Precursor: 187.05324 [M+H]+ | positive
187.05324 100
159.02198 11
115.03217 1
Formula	C7H10N2O2S
Fragments	159.02198 C5H7N2O2S+
Neutral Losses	C2H4 (ethylene) to 159.02198
Smiles	CCNc1nc(C)c(C(=O)O)s1
Instrument	Orbitrap ID-X
Collision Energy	NCE 20
